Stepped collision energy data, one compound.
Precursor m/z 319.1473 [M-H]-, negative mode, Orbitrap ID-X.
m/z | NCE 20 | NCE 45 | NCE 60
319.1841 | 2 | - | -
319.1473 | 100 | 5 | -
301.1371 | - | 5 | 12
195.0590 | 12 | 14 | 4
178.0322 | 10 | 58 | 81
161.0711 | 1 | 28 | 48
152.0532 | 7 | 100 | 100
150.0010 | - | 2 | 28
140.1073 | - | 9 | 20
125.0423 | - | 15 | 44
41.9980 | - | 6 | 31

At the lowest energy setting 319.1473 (C17H23N2O2S-) is the base peak; at the highest, 152.0532 (C8H10NS-) is.
fragments	301.1371 C17H21N2OS-; 195.0590 C9H11N2OS-; 178.0322 C9H8NOS-; 152.0532 C8H10NS-; 150.0010 C7H4NOS-; 140.1073 C8H14NO-; 41.9980 CNO-
formula	C17H24N2O2S
smiles	NC(=O)c1c(NC(=O)CCC2CCCC2)sc2c1CCCC2
